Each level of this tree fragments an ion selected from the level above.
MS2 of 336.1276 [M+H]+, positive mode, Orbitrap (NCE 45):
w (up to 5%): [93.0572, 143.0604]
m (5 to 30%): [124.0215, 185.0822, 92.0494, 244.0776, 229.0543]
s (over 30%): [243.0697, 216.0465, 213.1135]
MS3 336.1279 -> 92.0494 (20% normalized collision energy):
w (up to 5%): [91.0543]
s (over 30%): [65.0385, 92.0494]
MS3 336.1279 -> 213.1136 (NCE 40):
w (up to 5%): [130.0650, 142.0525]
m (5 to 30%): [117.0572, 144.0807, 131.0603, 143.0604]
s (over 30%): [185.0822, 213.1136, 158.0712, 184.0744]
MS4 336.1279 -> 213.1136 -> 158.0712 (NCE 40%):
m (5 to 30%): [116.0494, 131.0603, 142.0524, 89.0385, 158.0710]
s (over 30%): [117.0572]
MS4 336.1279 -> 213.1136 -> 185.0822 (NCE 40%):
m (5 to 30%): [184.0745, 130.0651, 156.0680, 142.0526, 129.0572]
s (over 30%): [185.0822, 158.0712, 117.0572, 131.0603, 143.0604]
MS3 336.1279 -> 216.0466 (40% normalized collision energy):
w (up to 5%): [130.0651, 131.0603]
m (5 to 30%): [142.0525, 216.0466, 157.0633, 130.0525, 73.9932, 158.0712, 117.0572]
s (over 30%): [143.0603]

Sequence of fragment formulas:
C18H18N5S+ -(C12H12N4S)-> C6H6N+
C18H18N5S+ -(C6H5NS)-> C12H13N4+ -(C3H5N)-> C9H8N3+
C18H18N5S+ -(C6H5NS)-> C12H13N4+ -(C2H4)-> C10H9N4+
C18H18N5S+ -(C8H10N)-> C10H8N4S+
formula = C18H17N5S
smiles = c1(-c2nnc(SCc3cccnc3)n2CC)c[nH]c2ccccc12
